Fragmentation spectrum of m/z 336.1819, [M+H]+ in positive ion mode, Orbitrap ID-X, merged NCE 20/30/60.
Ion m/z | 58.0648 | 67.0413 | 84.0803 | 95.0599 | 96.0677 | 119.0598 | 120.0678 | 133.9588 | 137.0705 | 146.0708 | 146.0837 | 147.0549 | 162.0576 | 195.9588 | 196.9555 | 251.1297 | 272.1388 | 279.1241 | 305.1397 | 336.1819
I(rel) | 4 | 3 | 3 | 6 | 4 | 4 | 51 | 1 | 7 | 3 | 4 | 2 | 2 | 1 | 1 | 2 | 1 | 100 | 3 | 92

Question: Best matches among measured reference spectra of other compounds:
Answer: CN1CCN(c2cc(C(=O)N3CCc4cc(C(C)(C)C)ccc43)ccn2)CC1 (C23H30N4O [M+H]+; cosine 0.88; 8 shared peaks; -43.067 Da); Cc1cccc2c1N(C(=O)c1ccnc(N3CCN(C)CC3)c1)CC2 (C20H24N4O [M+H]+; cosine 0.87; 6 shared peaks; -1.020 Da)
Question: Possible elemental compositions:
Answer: C19H21N5O (0.0 ppm), C11H22F5N5O (+0.5 ppm), C8H24ClF2N9O (-4.2 ppm), C16H27F2NO2S (+4.7 ppm); 14 CHNOPSFCl formulas within 5 ppm
Question: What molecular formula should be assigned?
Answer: C19H21N5O
Question: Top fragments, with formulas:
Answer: 279.1241 C16H15N4O+; 120.0678 C7H8N2+; 58.0648 C3H8N+
Question: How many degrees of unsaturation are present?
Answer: 12
Question: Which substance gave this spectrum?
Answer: 1-METHYL-4-{5-[3-(3-METHYLPHENYL)-1,2,4-OXADIAZOL-5-YL]PYRIDIN-2-YL}PIPERAZINE
Question: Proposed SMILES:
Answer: Cc1cccc(-c2noc(-c3ccc(N4CCN(C)CC4)nc3)n2)c1
